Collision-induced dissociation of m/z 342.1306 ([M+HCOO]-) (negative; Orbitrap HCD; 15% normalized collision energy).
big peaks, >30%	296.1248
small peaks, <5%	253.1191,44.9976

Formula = C13H19N3O5
Fragments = 296.1248 C13H18N3O5-
Smiles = CC(C)C(=O)Nc1ccn(C2CC(O)C(CO)O2)c(=O)n1
